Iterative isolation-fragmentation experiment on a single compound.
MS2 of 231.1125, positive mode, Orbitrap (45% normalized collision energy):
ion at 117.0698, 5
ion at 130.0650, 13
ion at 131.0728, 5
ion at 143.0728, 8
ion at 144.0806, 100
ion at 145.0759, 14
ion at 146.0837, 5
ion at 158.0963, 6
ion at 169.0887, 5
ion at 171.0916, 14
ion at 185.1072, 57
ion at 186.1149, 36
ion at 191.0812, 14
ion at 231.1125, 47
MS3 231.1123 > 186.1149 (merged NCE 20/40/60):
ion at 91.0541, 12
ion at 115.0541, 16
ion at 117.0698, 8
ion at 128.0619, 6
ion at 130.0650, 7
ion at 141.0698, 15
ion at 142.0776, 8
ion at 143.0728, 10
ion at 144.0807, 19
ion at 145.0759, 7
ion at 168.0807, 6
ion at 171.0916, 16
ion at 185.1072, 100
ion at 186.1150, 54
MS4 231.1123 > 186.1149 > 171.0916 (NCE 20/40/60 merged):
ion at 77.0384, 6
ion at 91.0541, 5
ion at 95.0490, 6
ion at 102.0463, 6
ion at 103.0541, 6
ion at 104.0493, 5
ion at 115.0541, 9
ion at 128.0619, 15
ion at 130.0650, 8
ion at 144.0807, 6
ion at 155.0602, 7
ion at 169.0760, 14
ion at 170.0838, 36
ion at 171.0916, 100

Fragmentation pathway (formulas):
C13H15N2O2+ -(CHO2)-> C12H14N2+ -(CH3)-> C11H11N2+
Question: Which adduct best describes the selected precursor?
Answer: [M+H]+
Question: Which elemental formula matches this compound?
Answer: C13H14N2O2
Question: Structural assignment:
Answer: Cc1cc(C)n(-c2ccc(CC(=O)O)cc2)n1
